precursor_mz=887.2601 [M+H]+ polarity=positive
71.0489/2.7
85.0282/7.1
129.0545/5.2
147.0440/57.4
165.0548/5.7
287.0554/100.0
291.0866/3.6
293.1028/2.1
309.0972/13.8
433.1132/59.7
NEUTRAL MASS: 886.2532
FORMULA: C42H46O21
FRAGMENTS: 433.1132 C21H21O10+; 165.0548 C9H9O3+; 147.0440 C9H7O2+; 129.0545 C6H9O3+; 85.0282 C4H5O2+
DIAGNOSTIC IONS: 147.0440 = coumaroyl acylium
CLASS: Flavonoid glycosides
NP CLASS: Shikimates and Phenylpropanoids > Flavonoids > Flavonols
SMILES: CC1OC(OCC2OC(Oc3c(-c4ccc(O)cc4)oc4cc(OC5OC(C)C(O)C(O)C5O)cc(O)c4c3=O)C(O)C(O)C2OC(=O)C=Cc2ccc(O)cc2)C(O)C(O)C1O
REPORTED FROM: Eustoma exaltatum
INSTRUMENT: Orbitrap ID-X
COLLISION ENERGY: NCE 20
